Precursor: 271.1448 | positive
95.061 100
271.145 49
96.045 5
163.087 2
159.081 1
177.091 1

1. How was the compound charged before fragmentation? [M+H]+
2. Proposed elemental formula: C16H18N2O2
3. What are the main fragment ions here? 95.061 C5H7N2+
4. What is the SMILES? c1cc(NC(=O)CCCOc2ccc(C)cc2)ccn1
5. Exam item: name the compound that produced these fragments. 4-(4-methylphenoxy)-N-(pyridin-4-yl)butanamide
6. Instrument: Bruker timsTOF Pro 2
7. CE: 20 eV
8. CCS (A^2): 167.0
